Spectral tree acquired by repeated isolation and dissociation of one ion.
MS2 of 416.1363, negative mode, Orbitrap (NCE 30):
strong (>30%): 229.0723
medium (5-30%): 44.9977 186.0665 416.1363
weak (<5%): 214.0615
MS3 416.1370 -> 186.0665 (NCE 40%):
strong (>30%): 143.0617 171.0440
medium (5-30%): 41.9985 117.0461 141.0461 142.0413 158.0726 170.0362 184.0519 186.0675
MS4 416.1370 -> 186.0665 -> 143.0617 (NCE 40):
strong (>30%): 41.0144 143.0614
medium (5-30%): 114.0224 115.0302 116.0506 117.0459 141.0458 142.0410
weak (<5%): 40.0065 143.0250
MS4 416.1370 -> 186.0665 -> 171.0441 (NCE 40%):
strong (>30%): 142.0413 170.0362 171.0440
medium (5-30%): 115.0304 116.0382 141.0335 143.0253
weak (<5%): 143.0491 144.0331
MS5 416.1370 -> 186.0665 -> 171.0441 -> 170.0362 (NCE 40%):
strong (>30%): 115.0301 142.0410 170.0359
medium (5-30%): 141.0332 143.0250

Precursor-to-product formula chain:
C22H18N5O4- -(C12H10N2O3)-> C10H8N3O- -(CHNO)-> C9H7N2-
C22H18N5O4- -(C12H10N2O3)-> C10H8N3O- -(CH3)-> C9H5N3O- -(H)-> C9H4N3O-
Q: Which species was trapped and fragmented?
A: [M-H]-
Q: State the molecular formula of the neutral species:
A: C22H19N5O4
Q: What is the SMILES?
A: CC1(c2cccc(-c3noc(CN4CCc5ccccc5C4=O)n3)c2)NC(=O)NC1=O
